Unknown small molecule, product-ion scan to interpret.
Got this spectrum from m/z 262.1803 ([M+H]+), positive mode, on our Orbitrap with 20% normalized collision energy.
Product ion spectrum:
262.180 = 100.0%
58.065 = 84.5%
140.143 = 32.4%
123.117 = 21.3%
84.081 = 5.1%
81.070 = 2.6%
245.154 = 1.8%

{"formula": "C16H23NO2", "smiles": "CC1(C)CC(OC(=O)c2ccccc2)CC(C)(C)N1"}
